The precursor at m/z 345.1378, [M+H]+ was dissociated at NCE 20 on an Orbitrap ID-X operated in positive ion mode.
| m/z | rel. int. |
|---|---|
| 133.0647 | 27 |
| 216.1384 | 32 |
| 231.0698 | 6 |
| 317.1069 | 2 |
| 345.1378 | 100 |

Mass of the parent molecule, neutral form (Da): 344.1307
Which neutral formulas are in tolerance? C17H20N4O2S (-0.5 ppm), C13H23ClF2N2O4 (-2.7 ppm), C11H26Cl2N6S (-3.3 ppm); 33 CHNOPSFCl formulas within 5 ppm
MolecularFormula: C17H20N4O2S
Annotate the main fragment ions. 231.0698 C11H11N4S+
Mass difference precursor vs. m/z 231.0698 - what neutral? C6H10O2
Please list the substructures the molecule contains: ester, thioether, benzene ring, indole
Identify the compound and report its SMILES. CCOC(=O)C(CC)Sc1nnc(-c2c[nH]c3ccccc23)n1C
